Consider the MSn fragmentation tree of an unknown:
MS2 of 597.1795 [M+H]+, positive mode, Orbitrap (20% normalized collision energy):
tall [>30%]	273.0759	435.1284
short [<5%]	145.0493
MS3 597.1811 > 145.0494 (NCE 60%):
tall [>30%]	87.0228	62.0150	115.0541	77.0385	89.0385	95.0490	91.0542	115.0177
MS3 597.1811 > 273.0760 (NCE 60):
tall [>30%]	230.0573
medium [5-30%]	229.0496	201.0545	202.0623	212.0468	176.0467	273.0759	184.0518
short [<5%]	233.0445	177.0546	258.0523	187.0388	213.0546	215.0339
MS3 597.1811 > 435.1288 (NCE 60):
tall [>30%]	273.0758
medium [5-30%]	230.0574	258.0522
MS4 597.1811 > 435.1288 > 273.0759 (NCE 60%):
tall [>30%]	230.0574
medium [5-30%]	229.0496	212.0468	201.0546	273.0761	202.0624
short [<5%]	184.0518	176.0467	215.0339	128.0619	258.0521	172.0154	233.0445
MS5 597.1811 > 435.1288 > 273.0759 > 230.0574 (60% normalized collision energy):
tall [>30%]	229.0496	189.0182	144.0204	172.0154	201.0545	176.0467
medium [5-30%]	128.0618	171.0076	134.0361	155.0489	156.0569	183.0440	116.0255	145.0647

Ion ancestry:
C27H33O15+ -(C21H24O11)-> C6H9O4+
C27H33O15+ -(C12H20O10)-> C15H13O5+
C27H33O15+ -(C6H10O5)-> C21H23O10+ -(C6H10O5)-> C15H13O5+ -(C2H3O)-> C13H10O4+
1. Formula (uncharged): C27H32O15
2. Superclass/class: Organoheterocyclic compounds / Naphthopyrans
3. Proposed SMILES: c1(C)cc(=O)c2c(O)cc3cc(OC)cc(OC4OC(COC5OC(CO)C(O)C(O)C5O)C(O)C(O)C4O)c3c2o1
4. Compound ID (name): Isorubrofusarin-6-O-|A-gentiobioside
